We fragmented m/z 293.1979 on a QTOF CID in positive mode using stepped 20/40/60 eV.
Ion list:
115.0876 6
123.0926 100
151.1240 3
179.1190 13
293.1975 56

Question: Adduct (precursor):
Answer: [M+H]+
Question: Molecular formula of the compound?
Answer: C15H24N4O2
Question: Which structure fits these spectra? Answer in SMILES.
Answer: CNC(=O)C1CN(C(=O)C(C)Cc2c(C)nn(C)c2C)C1
